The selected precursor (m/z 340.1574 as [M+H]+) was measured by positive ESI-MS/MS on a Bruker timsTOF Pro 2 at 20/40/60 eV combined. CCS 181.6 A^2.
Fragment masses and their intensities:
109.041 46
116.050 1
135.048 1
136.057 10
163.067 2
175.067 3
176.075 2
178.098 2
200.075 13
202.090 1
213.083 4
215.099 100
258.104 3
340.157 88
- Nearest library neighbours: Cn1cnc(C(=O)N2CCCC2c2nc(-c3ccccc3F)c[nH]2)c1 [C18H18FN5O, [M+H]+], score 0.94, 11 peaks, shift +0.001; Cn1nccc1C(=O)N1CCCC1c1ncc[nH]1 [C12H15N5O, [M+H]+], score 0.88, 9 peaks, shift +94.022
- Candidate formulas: C10H20ClF2N9 (+0.9 ppm), C18H18FN5O (+1.7 ppm), C14H27Cl2N3O2 (+6.2 ppm), C16H28Cl2FNO (-9.1 ppm); 42 CHNOPSFCl formulas within 10 ppm
- Formula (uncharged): C18H18FN5O
- 2D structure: Cn1cc(C(=O)N2CCCC2c2nc(-c3ccccc3F)c[nH]2)cn1
